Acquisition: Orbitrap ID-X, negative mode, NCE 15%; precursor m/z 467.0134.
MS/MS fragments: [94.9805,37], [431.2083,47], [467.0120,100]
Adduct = [M+Cl]-
Formula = C14H14ClF5N4O2S
Rdbe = 7
Smiles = C1C(=O)N(Cc2c(C(F)(F)F)nc3sc(COC)nn23)CC1CC(F)(F)Cl
Name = Padsevonil
